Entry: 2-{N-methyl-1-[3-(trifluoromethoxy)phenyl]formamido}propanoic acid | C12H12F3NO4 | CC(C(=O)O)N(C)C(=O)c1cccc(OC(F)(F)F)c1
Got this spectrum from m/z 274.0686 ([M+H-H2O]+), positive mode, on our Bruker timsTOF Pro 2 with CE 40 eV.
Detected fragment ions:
<peaks>
189.0164:100 (C8H4F3O2+)
189.0223:19
161.0178:18
95.0321:14
189.0332:14
161.0228:6
190.0132:5
109.0453:5
95.0357:4 (C5H5NO+)
147.0417:4 (C7H6F3+)
</peaks>
Ion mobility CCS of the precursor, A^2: 154.0
